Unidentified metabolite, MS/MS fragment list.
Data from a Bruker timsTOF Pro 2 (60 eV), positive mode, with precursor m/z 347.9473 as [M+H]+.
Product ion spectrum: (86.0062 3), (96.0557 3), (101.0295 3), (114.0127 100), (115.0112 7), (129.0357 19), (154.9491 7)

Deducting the [M+H]+ adduct from the precursor gives 347.9473 - 1.0073 = 346.9400 Da.
Elemental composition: C10H10BrN3O2S2, +0.7 ppm, RDBE 7.
Explaining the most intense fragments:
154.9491 C6H4Br+, loss of C4H7N3O2S2
114.0127 C3H4N3S+, loss of C7H7BrO2S
Record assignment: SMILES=CSc1c[nH]nc1NS(=O)(=O)c1ccc(Br)cc1; formula=C10H10BrN3O2S2
